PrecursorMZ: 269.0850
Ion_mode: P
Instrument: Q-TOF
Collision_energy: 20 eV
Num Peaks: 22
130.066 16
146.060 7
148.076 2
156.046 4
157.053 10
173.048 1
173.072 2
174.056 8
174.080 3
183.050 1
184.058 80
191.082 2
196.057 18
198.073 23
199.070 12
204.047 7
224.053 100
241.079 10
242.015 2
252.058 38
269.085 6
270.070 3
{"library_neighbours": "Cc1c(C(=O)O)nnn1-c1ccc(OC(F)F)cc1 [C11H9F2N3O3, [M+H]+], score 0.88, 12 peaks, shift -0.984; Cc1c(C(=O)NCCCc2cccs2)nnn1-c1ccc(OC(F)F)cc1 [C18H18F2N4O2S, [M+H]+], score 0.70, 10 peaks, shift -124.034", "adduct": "[M+H]+", "formula": "C11H10F2N4O2", "precursor_ion": "C11H11F2N4O2+", "fragments": "252.058 C11H8F2N3O2+", "neutral_losses": "H3N (ammonia) to 252.058", "groups": "amide; benzene ring", "smiles": "Cc1c(C(N)=O)nnn1-c1ccc(OC(F)F)cc1", "name": "1-[4-(difluoromethoxy)phenyl]-5-methyl-1H-1,2,3-triazole-4-carboxamide"}
